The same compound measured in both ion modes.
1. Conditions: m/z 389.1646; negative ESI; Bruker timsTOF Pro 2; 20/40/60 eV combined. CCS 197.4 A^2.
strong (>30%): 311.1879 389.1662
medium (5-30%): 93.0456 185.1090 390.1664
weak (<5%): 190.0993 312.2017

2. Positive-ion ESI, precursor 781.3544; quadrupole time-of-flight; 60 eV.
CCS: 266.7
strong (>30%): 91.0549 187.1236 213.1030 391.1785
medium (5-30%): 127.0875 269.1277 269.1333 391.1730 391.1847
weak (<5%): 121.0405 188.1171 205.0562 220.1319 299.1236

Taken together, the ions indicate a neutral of 390.1719 from 389.1646 as [M-H]-; 390.1736 from 781.3544 as [2M+H]+.
formula	C19H26N4O3S
fragments	from the [2M+H]+ precursor, 213.1030 C13H13N2O+, 187.1236 C12H15N2+, 127.0875 C6H11N2O+, 121.0405 C6H5N2O+, 91.0549 C7H7+
name	1-benzyl-5-ethyl-N-{[(2R)-1-methanesulfonylpyrrolidin-2-yl]methyl}-1H-pyrazole-4-carboxamide
smiles	CCc1c(C(=O)NCC2CCCN2S(C)(=O)=O)cnn1Cc1ccccc1
